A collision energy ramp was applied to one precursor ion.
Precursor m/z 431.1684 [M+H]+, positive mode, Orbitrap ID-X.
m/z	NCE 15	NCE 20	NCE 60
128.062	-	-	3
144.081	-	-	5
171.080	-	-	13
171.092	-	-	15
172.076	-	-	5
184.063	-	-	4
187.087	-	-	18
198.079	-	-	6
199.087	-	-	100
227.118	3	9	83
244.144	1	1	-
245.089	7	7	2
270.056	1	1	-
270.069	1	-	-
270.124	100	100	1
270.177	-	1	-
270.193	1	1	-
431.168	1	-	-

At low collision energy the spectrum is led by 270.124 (C15H16N3O2+); at high energy, 199.087 (C12H11N2O+) takes over.
{"formula": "C22H21F3N4O2", "smiles": "Cc1ccc(-c2ccc(=O)n(CCCNC(=O)Nc3cccc(C(F)(F)F)c3)n2)cc1"}
